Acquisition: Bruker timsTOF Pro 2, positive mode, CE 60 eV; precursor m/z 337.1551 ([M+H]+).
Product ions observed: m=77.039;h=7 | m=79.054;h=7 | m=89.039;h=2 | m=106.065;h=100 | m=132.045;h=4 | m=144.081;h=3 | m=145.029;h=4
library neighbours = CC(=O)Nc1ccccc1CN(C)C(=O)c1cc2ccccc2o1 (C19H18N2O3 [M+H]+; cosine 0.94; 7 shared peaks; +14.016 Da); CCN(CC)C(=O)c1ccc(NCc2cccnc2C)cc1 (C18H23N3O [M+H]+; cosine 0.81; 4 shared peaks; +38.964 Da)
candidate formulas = C20H20N2O3 (+1.3 ppm), C19H25ClO3 (-4.2 ppm), C18H17FN6 (-6.1 ppm), C12H25ClN6OS (-6.2 ppm); 53 CHNOPSFCl formulas within 10 ppm
formula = C20H20N2O3
diagnostic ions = 77.039 = phenyl
smiles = CCC(=O)Nc1ccccc1CN(C)C(=O)c1cc2ccccc2o1
